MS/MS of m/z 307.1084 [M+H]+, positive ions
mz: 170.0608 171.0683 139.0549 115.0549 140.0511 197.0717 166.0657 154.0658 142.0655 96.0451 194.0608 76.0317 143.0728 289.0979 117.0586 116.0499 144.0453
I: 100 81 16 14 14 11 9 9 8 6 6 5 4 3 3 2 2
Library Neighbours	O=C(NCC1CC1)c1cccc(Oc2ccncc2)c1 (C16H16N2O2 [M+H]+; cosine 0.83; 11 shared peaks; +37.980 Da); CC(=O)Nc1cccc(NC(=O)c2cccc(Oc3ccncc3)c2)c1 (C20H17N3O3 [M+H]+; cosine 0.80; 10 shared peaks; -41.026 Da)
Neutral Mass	306.1004
Candidate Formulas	C11H20ClN4O2P (-0.4 ppm), C13H17F3N2OS (-0.8 ppm), C15H15FN2O4 (-1.5 ppm), C18H14N2O3 (+2.2 ppm), C11H11FN8O2 (+7.3 ppm); 52 CHNOPSFCl formulas within 10 ppm
Formula	C18H14N2O3
Smiles	O=C(Nc1ccccc1O)c1cccc(Oc2ccncc2)c1
Instrument	Bruker timsTOF Pro 2
Collision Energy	60 eV
Ccs	180.8
